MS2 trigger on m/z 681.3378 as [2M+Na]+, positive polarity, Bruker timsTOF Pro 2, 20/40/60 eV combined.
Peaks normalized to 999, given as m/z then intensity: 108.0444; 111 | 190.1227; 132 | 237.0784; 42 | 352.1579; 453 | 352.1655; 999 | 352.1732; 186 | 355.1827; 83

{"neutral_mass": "329.1739", "precursor_ion": "C36H46N6NaO6+", "formula": "C18H23N3O3", "groups": "amide, benzene ring, imidazole", "smiles": "CCn1ccnc1C1OCCC1NC(=O)COc1ccc(C)cc1"}
